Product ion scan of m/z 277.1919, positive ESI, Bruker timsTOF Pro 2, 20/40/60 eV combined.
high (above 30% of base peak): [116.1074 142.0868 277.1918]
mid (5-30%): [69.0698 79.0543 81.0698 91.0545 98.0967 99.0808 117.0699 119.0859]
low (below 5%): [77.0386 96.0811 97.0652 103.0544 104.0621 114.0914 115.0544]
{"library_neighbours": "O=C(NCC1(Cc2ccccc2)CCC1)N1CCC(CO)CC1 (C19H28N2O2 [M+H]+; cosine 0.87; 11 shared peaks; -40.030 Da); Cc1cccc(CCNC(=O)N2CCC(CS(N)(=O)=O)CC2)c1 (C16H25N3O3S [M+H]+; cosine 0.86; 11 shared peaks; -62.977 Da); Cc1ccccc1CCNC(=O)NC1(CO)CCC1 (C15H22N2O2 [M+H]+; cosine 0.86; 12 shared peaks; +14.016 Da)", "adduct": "[M+H]+", "neutral_mass": "276.1838", "candidate_formulas": "C13H25FN2O3 (-1.1 ppm), C14H29O3P (-2.9 ppm), C16H24N2O2 (+3.1 ppm), C15H29ClO2 (-3.6 ppm), C9H21FN8O (+8.6 ppm); 8 CHNOPSFCl formulas within 10 ppm", "formula": "C16H24N2O2", "precursor_ion": "C16H25N2O2+", "fragments": "142.0868 C7H12NO2+; 119.0859 C9H11+; 116.1074 C6H14NO+; 99.0808 C6H11O+; 98.0967 C6H12N+; 91.0545 C7H7+; 81.0698 C6H9+; 79.0543 C6H7+", "smiles": "Cc1cccc(CCNC(=O)N2CCC(CCO)C2)c1"}
